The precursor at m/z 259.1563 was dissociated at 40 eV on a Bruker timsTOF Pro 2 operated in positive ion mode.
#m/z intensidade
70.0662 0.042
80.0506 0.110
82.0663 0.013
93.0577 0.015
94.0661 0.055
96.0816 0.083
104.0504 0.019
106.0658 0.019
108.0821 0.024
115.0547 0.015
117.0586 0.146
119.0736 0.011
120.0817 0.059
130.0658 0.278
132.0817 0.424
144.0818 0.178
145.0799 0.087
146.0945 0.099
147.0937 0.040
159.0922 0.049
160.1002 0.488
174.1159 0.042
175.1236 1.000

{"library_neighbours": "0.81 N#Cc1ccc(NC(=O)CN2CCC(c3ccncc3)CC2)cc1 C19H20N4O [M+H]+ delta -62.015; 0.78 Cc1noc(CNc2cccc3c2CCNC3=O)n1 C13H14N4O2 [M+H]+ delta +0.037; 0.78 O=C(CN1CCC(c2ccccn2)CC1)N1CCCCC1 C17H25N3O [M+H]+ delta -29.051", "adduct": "[M+H]+", "formula": "C14H18N4O", "fragments": "175.1236 C11H15N2+, 160.1002 C10H12N2+, 132.0817 C9H10N+", "smiles": "C(c1nnc(C)o1)N1CCC(c2ccncc2)CC1"}
